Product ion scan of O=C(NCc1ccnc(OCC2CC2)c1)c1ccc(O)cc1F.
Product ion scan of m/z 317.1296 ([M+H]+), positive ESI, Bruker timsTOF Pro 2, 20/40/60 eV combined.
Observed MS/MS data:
80.0499;0.098(C5H6N+) 83.0296;0.078(C5H4F+) 108.0453;0.097 111.0250;0.056(C6H4FO+) 125.0719;0.117 139.0200;0.874(C7H4FO2+) 263.0832;1.000(C13H12FN2O3+) 317.1301;0.172(C17H18FN2O3+)
Ion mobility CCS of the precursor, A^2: 176.8
